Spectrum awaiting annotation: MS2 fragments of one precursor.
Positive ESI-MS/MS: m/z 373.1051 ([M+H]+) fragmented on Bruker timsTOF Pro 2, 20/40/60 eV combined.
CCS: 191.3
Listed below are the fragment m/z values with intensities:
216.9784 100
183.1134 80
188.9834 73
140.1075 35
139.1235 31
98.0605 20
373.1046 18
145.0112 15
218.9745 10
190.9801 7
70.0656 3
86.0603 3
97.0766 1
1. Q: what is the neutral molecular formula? C19H20N2O2S2
2. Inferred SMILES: C(=O)(NCC(C)CN1CCCC1=O)c1cc2sc3ccccc3c2s1
